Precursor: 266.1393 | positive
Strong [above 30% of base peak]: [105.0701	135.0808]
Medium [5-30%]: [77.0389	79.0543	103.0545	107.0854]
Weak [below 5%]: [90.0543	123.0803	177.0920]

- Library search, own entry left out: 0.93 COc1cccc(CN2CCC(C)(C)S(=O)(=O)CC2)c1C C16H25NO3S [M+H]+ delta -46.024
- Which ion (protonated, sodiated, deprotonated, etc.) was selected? [M+H]+
- Which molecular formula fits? C14H19NO4
- Fragment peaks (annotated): 135.0808 C9H11O+; 107.0854 C8H11+; 105.0701 C8H9+; 103.0545 C8H7+; 79.0543 C6H7+
- Calc. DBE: 6
- Structural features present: ester, amide, methoxy, benzene ring
- Report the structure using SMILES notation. c1(C)ccc(OCCC(=O)NCC(=O)OC)c(C)c1
- Which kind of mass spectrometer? Bruker timsTOF Pro 2
- Energy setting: 40 eV
- Collision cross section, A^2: 165.8
